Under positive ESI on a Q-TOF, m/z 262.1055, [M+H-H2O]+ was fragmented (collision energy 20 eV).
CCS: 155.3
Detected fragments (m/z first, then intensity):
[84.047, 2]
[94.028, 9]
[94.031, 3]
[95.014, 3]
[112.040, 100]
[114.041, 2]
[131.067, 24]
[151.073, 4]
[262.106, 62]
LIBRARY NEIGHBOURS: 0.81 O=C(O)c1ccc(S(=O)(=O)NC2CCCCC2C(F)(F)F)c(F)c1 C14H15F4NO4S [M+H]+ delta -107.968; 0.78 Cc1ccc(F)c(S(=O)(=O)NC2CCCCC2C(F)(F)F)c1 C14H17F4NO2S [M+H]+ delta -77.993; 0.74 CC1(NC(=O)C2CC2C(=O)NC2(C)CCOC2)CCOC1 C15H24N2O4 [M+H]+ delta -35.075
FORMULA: C12H16F3NO3
FRAGMENTS: 151.073 C7H10F3+; 131.067 C7H9F2+; 112.040 C5H6NO2+; 94.028 C5H4NO+
SMILES: O=C(O)C1CC1C(=O)NC1CCCC(C(F)(F)F)C1
